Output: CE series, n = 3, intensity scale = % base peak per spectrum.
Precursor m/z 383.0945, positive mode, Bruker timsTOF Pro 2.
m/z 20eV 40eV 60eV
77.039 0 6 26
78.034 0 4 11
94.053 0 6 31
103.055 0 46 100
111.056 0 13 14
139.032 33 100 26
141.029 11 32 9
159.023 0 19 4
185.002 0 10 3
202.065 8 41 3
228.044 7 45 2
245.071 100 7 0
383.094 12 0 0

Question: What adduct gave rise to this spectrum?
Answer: [M+H]+
Question: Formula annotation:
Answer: C16H19ClN4O3S
Question: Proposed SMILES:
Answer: CC(NC(=O)Nc1ccc(S(=O)(=O)N(C)C)cn1)c1cccc(Cl)c1
